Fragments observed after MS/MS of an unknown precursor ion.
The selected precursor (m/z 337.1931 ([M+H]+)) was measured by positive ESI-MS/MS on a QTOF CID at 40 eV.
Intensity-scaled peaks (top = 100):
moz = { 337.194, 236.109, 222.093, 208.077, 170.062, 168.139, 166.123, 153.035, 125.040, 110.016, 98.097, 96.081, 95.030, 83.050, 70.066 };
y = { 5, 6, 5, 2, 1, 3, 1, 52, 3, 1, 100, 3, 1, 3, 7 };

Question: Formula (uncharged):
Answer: C18H25FN2O3
Question: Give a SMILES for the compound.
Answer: COc1cccc(C(=O)NC2CCN(CC3CCOC3)CC2)c1F
